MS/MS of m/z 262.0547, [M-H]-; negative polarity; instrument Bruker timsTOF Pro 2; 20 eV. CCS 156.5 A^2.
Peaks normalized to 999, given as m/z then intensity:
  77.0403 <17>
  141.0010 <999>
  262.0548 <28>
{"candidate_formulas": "C7H12F3NO6 (+1.2 ppm), C13H13NO3S (+1.4 ppm), C8H8F3N5O2 (-3.9 ppm); 25 CHNOPSFCl formulas within 10 ppm", "formula": "C13H13NO3S", "fragments": "141.0010 C6H5O2S-", "name": "N-(2-hydroxy-4-methylphenyl)benzenesulfonamide", "smiles": "Cc1ccc(NS(=O)(=O)c2ccccc2)c(O)c1"}
